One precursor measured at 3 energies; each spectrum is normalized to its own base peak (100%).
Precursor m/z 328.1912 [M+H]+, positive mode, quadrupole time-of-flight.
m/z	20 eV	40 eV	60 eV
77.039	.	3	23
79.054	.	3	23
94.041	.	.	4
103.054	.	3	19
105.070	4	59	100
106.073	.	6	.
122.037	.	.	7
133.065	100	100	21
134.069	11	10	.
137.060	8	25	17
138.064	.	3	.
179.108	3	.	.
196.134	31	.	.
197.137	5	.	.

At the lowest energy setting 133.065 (C9H9O+) is the base peak; at the highest, 105.070 (C8H9+) is.
{"fragments": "196.134 C11H18NO2+; 137.060 C8H9O2+; 133.065 C9H9O+; 105.070 C8H9+; 103.054 C8H7+; 79.054 C6H7+; 77.039 C6H5+", "formula": "C20H25NO3", "smiles": "COc1ccc(CCC(C)NC2CCOc3ccccc32)cc1O"}
